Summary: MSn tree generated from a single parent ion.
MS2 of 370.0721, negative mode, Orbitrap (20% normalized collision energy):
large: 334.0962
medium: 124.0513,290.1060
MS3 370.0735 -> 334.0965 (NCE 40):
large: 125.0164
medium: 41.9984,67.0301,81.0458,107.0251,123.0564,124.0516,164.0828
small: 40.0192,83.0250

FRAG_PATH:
C16H18Cl2N3O3- -(ClH)-> C16H17ClN3O3-
Question: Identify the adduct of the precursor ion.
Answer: [M+Cl]-
Question: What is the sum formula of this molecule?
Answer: C16H18ClN3O3
Question: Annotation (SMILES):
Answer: CC(C)(Cc1ccccc1Cl)NC(=O)Cn1ccc(C(=O)O)n1
